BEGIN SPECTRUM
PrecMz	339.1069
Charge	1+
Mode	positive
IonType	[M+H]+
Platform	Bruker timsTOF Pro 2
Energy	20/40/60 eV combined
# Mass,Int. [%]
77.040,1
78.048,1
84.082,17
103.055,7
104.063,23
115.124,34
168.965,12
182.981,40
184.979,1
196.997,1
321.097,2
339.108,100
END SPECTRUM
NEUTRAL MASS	338.0994
PRECURSOR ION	C16H24BrN2O+
FRAGMENTS	182.981 C8H8Br+; 168.965 C7H6Br+; 115.124 C6H15N2+; 104.063 C8H8+; 103.055 C8H7+; 84.082 C5H10N+
FORMULA	C16H23BrN2O
RDBE	6
GROUPS	amide, secondary amine, benzene ring, pyrrolidine, aryl bromide
SMILES	CC(CC(=O)N1CCC(CNC)C1)c1ccccc1Br
NAME	3-(2-bromophenyl)-1-{3-[(methylamino)methyl]pyrrolidin-1-yl}butan-1-one
